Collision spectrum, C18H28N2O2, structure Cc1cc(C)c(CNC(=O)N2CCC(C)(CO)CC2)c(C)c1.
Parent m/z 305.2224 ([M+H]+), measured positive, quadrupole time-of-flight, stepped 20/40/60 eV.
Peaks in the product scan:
# Product m/z	INTENSITY	assignment
91.0548	5.6	C7H7+
95.0864	4.2	C7H11+
105.0708	9.6	C8H9+
112.1130	10.2	C7H14N+
130.1235	8.1	C7H16NO+
133.1022	52.0	C10H13+
156.1029	100.0	C8H14NO2+
305.2226	4.4	C18H29N2O2+
